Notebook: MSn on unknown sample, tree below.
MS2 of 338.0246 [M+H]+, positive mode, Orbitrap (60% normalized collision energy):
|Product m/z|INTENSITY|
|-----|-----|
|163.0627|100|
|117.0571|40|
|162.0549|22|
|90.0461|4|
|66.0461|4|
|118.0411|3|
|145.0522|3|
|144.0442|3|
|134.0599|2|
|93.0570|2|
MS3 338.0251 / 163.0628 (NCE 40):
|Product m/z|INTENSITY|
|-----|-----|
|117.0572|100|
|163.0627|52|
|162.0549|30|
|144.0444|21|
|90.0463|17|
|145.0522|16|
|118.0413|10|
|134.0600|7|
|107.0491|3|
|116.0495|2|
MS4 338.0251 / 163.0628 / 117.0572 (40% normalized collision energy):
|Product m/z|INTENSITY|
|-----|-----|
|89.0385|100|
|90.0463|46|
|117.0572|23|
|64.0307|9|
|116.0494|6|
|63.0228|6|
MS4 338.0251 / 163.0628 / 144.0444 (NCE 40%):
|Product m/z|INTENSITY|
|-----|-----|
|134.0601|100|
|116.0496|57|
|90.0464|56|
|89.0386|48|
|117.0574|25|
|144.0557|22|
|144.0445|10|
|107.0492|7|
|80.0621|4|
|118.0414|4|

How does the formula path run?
C15H13ClNO4S+, minus C6H4ClO2S gives C9H9NO2+, minus CH2O2 gives C8H7N+
C15H13ClNO4S+, minus C6H4ClO2S gives C9H9NO2+, minus H3O gives C9H6NO+
Question: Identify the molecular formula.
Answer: C15H12ClNO4S
Question: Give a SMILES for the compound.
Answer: c1ccc(Cl)c(S(=O)(=O)N2CCc3cccc(C(=O)O)c32)c1
